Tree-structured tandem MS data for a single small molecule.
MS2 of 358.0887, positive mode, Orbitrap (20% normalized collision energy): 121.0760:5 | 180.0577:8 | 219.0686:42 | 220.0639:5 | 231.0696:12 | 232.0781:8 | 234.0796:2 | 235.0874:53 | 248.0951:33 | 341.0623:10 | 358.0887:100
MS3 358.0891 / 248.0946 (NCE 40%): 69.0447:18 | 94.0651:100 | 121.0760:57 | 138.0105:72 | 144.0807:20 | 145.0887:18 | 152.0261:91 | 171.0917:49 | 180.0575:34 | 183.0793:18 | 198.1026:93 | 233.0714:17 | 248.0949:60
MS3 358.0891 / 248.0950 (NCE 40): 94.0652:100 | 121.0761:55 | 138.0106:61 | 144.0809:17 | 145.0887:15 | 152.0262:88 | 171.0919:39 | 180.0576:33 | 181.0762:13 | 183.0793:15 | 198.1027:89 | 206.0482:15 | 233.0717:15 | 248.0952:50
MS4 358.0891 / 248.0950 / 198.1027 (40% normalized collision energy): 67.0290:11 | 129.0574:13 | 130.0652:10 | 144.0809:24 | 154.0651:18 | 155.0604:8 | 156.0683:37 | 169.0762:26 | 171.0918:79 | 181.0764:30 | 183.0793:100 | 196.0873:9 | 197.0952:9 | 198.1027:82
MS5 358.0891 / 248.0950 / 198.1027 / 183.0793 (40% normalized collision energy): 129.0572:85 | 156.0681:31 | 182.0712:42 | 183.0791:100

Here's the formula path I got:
C17H17ClN5S+, minus C4H2N2S gives C13H15ClN3+, minus CH3Cl gives C12H12N3+, minus CH3 gives C11H9N3+
adduct: [M+H]+
formula: C17H16ClN5S
smiles: CC(C)c1c(NCc2nc(C#N)cs2)cnn1-c1ccccc1Cl
name: 2-({[1-(2-chlorophenyl)-5-(propan-2-yl)-1H-pyrazol-4-yl]amino}methyl)-1,3-thiazole-4-carbonitrile
